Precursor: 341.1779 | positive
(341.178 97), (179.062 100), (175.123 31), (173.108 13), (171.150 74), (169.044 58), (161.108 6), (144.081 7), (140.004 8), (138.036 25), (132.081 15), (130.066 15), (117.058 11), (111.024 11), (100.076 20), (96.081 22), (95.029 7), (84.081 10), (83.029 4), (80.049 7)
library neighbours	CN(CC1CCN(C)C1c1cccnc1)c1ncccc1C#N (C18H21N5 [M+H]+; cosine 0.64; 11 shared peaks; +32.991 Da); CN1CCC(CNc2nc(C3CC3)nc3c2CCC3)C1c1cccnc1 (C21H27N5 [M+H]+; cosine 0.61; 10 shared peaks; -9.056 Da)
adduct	[M+H]+
candidate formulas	C19H21FN4O (+2.0 ppm), C15H29FO5S (-4.0 ppm), C12H18F2N10 (+6.5 ppm), C14H24N6O2S (+7.3 ppm); 44 CHNOPSFCl formulas within 10 ppm
formula	C19H21FN4O
precursor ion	C19H22FN4O+
fragments	175.123 C11H15N2+, 138.036 C7H5FNO+, 96.081 C6H10N+
smiles	CN(CC1CCN(C)C1c1cccnc1)c1nc2cc(F)ccc2o1
instrument	Bruker timsTOF Pro 2
collision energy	stepped 20/40/60 eV
ccs	179.3
